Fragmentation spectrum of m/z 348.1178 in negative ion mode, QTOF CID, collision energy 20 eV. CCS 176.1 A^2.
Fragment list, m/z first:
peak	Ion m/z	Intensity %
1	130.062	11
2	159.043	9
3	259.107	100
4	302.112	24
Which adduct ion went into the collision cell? [M+HCOO]-. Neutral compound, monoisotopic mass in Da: 303.1195. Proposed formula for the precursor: C14H17F3N3O4-. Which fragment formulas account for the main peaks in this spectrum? 302.112 C13H15F3N3O2-; 259.107 C12H14F3N2O-; 130.062 C4H8N3O2-. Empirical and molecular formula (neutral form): C13H16F3N3O2. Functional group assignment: amide, urea, benzene ring, trifluoromethyl. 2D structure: FC(F)(F)c1ccc(CCNC(=O)C(C)NC(N)=O)cc1. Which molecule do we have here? 2-(carbamoylamino)-N-{2-[4-(trifluoromethyl)phenyl]ethyl}propanamide.
